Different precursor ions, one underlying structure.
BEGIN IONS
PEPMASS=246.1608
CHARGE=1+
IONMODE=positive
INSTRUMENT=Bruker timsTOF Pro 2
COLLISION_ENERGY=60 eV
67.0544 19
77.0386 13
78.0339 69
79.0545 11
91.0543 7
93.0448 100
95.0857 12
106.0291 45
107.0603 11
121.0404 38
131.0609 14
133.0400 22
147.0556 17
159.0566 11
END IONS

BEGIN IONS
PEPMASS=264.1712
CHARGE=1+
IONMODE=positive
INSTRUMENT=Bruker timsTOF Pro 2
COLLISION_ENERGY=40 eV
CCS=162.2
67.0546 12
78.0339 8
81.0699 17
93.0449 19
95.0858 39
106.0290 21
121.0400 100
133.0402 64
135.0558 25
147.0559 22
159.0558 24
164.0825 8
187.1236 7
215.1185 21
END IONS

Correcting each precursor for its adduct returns 263.1641 from 246.1608 as [M+H-H2O]+; 263.1639 from 264.1712 as [M+H]+.
Give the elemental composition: C14H21N3O2. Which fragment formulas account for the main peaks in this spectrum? from the [M+H]+ precursor, 159.0558 C9H7N2O+; 135.0558 C7H7N2O+; 133.0402 C7H5N2O+; 121.0400 C6H5N2O+; 95.0858 C7H11+. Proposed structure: CNC(=O)c1cccnc1NCC1(O)CCCCC1.
